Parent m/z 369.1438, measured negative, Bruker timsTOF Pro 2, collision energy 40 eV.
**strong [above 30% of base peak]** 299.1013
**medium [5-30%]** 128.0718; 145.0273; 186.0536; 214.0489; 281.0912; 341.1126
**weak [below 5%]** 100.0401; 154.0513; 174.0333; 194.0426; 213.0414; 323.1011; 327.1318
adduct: [M-H]-
formula: C18H21F3N2O3
name: (2R,4R)-1-acetyl-4-hydroxy-N-{1-[3-(trifluoromethyl)phenyl]cyclobutyl}pyrrolidine-2-carboxamide
smiles: CC(=O)N1CC(O)CC1C(=O)NC1(c2cccc(C(F)(F)F)c2)CCC1
